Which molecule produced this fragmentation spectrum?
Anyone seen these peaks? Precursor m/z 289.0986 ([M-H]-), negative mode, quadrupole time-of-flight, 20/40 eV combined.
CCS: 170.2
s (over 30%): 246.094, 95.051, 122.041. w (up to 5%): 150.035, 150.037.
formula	C15H15FN2O3
smiles	c1cc(F)ccc1C(NC(=O)c1oc(C)cc1C)C(N)=O
name	2-[(3,5-dimethylfuran-2-yl)formamido]-2-(4-fluorophenyl)acetamide
